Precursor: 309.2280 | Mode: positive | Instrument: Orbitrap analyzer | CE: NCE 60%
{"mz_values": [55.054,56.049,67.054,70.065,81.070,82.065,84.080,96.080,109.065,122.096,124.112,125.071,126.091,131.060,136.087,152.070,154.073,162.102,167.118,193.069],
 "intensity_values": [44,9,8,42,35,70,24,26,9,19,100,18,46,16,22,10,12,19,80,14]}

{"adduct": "[M+H]+", "formula": "C16H28N4O2", "smiles": "NC(=O)CC1CCN(C(=O)NC2CCN(C3CC3)CC2)CC1"}
